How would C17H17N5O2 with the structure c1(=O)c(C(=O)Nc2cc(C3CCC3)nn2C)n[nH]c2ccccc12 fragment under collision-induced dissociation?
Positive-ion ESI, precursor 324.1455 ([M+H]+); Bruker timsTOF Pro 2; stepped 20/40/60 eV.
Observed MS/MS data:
over 30%:
145.040 [C8H5N2O+]	324.146 [C17H18N5O2+]
5 to 30%:
90.034 [C6H4N+]	117.045 [C7H5N2+]	124.087 [C6H10N3+]	147.056 [C8H7N2O+]	150.067 [C7H8N3O+]	152.119 [C8H14N3+]	173.035 [C9H5N2O2+]	296.115 [C15H14N5O2+]
up to 5%:
89.039	125.071	159.058	178.098 [C9H12N3O+]	278.104 [C15H12N5O+]
